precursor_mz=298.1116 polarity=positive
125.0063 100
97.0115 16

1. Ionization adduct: [M+H]+
2. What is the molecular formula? C14H19NO4S
3. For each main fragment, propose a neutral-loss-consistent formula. 125.0063 C6H5OS+, 97.0115 C5H5S+
4. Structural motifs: carboxylic acid, amide, thiophene
5. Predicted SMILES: Cc1ccc(C(=O)N(CCC(=O)O)CC2CCCO2)s1
6. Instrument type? Bruker timsTOF Pro 2
7. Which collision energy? 60 eV
8. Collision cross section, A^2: 164.2
